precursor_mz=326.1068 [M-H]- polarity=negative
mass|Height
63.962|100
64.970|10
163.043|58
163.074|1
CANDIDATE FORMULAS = C15H21NO5S (+0.1 ppm), C10H20Cl2FN7 (-0.2 ppm), C9H19F5N3O2P (+1.7 ppm), C8H16ClF2N9O (+1.9 ppm), C8H19ClFN9S (-4.9 ppm); 25 CHNOPSFCl formulas within 5 ppm
FORMULA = C15H21NO5S
FRAGMENTS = 163.043 C6H11O3S-, 64.970 HO2S-, 63.962 O2S-
SMILES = Cc1cccc(C(NS(=O)(=O)CC2CCCCO2)C(=O)O)c1
INSTRUMENT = Orbitrap ID-X, MSn scans merged into one pseudo-MS2
COLLISION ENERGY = merged NCE 15/20/40/60
